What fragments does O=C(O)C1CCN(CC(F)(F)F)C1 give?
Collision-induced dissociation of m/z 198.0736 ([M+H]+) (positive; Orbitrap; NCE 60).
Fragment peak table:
41.0384 10
42.0337 12
69.0332 26
92.0303 34
110.0210 100
112.0366 32
150.0524 8
152.0681 25
